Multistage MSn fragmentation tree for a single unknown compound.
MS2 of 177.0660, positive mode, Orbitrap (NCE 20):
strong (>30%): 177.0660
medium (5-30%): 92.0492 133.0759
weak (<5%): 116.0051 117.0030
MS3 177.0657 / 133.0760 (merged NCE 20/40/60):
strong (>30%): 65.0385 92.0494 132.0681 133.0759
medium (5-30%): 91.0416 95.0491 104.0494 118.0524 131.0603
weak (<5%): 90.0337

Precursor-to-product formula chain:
C9H9N2O2+, minus CO2 gives C8H9N2+
ADDUCT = [M+H]+
FORMULA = C9H8N2O2
SMILES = Cn1nc2ccccc2c1C(=O)O
NAME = 2-Methyl-2H-indazole-3-carboxylic acid
